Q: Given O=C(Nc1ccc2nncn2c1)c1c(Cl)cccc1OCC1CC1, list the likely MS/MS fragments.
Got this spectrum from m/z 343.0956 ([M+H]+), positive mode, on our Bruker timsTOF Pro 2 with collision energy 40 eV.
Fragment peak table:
135.067:999 161.047:846 134.059:342 189.114:108 134.036:96 108.056:93 288.042:93 154.990:74 225.078:51 260.046:47 107.048:42 244.028:36 243.044:35 301.050:33 267.089:27 106.041:24 253.074:23 271.039:21
